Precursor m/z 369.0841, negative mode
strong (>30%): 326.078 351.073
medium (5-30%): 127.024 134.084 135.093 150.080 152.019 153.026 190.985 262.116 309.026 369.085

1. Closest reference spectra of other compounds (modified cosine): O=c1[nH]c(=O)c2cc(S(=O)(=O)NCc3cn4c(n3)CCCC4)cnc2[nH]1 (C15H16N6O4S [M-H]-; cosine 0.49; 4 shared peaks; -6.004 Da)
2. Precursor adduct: [M-H]-
3. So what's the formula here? C15H16F2N4O3S
4. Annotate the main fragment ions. 351.073 C15H13F2N4O2S-, 326.078 C14H14F2N3O2S-, 135.093 C8H11N2-
5. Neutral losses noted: H2O (water) to 351.073; CHNO (isocyanic acid) to 326.078
6. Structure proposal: CC1CCCc2nc(S(=O)(=O)Nc3cc(F)c(F)cc3C(N)=O)cn21
7. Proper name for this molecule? 4,5-difluoro-2-{5-methyl-5H,6H,7H,8H-imidazo[1,2-a]pyridine-2-sulfonamido}benzamide
8. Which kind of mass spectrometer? Bruker timsTOF Pro 2
9. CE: 40 eV
10. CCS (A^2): 190.7
